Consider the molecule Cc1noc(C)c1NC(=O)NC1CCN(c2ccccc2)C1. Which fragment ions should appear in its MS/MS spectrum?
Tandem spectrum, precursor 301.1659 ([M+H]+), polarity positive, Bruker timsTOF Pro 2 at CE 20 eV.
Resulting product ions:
<peaks>
163.123 100
301.166 66
146.097 25
189.102 9
139.050 2
</peaks>
CCS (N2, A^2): 173.5
